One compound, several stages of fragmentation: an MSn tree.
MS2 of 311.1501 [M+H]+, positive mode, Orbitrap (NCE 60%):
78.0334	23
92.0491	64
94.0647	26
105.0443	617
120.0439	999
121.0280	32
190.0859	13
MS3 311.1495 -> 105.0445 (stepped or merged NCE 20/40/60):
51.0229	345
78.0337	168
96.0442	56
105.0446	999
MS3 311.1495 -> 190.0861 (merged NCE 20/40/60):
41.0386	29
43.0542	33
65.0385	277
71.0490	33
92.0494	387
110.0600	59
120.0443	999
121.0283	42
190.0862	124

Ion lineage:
C17H19N4O2+ -(C11H14N2O2)-> C6H5N2+
C17H19N4O2+ -(C6H7N3)-> C11H12NO2+
Formula: C17H18N4O2
Smiles: CCCC(=O)Nc1ccc(C(=O)NN=Cc2cccnc2)cc1
